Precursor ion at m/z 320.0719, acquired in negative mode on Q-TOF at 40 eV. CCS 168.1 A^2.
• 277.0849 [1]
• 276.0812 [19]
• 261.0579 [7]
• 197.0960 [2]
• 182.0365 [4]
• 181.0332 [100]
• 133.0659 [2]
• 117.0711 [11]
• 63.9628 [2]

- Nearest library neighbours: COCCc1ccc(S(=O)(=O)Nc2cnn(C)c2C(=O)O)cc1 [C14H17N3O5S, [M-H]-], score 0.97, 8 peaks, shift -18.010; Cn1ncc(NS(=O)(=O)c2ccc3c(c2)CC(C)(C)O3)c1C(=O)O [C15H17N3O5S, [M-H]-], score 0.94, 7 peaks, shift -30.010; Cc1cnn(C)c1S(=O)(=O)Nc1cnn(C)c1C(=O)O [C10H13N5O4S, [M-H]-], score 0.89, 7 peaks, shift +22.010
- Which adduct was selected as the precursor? [M-H]-
- Based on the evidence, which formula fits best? C14H15N3O4S
- MS2 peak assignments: 276.0812 C13H14N3O2S-; 181.0332 C9H9O2S-; 117.0711 C9H9-
- Connectivity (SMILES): Cn1ncc(NS(=O)(=O)c2ccc3c(c2)CCC3)c1C(=O)O
